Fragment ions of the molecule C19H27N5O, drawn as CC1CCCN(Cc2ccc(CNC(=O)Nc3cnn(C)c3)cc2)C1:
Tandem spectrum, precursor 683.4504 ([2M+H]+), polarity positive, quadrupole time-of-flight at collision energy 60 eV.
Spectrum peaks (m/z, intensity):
98.0722 6 C4H8N3+
120.0820 17 C8H10N+
146.0603 8 C9H8NO+
243.1248 100 C13H15N4O+
342.2293 55 C19H28N5O+
CCS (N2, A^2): 270.6
